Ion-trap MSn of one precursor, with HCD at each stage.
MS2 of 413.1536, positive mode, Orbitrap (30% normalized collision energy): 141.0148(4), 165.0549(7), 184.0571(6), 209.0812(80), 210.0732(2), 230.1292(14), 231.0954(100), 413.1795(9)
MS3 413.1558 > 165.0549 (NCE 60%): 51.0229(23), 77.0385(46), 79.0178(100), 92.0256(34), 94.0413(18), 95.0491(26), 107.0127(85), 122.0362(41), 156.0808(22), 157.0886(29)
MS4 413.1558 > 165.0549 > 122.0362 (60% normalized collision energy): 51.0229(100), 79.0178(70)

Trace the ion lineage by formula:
C22H25N2O4S+ -(C13H16N2OS)-> C9H9O3+ -(C2H3O)-> C7H6O2+
1. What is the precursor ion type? [M+H]+
2. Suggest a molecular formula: C22H24N2O4S
3. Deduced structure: COc1cc(OC)cc(C(=O)OCCSc2nc(C)c3cc(C)c(C)cc3n2)c1
